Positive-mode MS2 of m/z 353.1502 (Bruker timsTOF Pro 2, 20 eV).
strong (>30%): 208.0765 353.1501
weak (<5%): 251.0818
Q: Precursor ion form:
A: [M+H]+
Q: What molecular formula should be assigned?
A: C20H20N2O4
Q: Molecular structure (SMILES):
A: O=C(CC1OCCCO1)NC(c1cccnc1)c1cc2ccccc2o1
Q: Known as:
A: N-[(1-benzofuran-2-yl)(pyridin-3-yl)methyl]-2-(1,3-dioxan-2-yl)acetamide
